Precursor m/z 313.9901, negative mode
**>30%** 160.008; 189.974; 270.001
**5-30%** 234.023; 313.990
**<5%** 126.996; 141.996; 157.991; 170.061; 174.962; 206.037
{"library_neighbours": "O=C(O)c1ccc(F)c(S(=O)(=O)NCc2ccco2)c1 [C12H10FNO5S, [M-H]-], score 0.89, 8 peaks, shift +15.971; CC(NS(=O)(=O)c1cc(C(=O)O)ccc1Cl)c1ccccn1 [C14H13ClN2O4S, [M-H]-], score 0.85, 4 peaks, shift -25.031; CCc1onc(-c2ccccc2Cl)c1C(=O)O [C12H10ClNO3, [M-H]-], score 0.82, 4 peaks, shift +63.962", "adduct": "[M-H]-", "formula": "C12H10ClNO5S", "fragments": "270.001 C11H9ClNO3S-; 189.974 C6H5ClNO2S-; 160.008 C5H6NO3S-", "neutral_losses": "CO2 (carbon dioxide) to 270.001", "smiles": "O=C(O)c1ccc(Cl)c(S(=O)(=O)NCc2ccco2)c1", "instrument": "Bruker timsTOF Pro 2", "collision_energy": "20 eV", "ccs": "163.4"}
